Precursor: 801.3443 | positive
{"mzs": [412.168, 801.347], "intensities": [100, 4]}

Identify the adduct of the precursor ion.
[2M+Na]+
Give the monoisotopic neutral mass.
389.1773
State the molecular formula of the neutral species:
C20H27N3O3S
Instrument:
Bruker timsTOF Pro 2
Energy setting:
20 eV
CCS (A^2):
286.9
